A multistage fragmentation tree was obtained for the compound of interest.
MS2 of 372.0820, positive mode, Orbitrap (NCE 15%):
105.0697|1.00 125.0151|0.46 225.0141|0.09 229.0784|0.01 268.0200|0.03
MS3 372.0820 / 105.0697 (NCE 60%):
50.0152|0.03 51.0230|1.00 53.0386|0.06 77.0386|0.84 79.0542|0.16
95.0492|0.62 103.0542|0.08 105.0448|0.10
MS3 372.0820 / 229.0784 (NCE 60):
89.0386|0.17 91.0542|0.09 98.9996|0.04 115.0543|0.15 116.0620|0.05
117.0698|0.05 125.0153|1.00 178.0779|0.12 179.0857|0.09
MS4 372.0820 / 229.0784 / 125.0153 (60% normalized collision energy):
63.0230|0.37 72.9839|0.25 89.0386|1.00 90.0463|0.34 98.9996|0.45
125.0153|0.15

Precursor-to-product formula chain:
C20H19ClNO2S+, minus C12H10ClNO2S gives C8H9+
1. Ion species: [M+H]+
2. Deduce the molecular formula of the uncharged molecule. C20H18ClNO2S
3. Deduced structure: CC(NC(=O)c1sccc1OCc1ccc(Cl)cc1)c1ccccc1
